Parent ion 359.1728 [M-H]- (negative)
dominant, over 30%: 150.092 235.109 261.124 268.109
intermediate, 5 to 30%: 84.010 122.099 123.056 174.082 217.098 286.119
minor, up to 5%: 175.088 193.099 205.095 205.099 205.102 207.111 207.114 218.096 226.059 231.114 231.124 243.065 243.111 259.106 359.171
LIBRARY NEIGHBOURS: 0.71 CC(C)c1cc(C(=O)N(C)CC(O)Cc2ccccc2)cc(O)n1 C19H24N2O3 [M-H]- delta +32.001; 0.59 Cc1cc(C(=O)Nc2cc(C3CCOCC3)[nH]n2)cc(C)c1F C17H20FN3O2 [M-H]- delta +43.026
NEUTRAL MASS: 360.1798
CANDIDATE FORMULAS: C18H24N4O4 (+0.9 ppm), C12H30Cl2N6O2 (-1.8 ppm), C10H25FN6O7 (+8.9 ppm); 57 CHNOPSFCl formulas within 10 ppm
FORMULA: C18H24N4O4
SMILES: N1(C(=O)c2cc(O)nc(CC(C)C)c2)CC(O)CC1c1nnc(CC)o1
INSTRUMENT: Bruker timsTOF Pro 2
COLLISION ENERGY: 40 eV
CCS: 186.7
